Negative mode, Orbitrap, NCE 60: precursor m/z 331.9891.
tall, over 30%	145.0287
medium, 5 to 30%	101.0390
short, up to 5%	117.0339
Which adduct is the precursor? [M-H]-. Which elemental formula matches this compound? C16H9Cl2NO3. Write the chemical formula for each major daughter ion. 101.0390 C8H5-. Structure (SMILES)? c1(Cl)cc(Cl)cc(NC(=O)c2cc(=O)c3ccccc3o2)c1.
